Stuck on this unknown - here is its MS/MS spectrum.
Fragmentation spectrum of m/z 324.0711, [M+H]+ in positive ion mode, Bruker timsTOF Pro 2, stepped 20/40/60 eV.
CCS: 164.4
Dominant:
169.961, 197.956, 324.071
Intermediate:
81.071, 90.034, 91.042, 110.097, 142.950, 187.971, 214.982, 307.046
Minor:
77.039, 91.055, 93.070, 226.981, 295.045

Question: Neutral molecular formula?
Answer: C14H18BrN3O
Question: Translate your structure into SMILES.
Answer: Cc1ccc(Br)c(C(=O)N2CC(N)C3(CCC3)C2)n1
Question: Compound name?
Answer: 6-(3-bromo-6-methylpyridine-2-carbonyl)-6-azaspiro[3.4]octan-8-amine
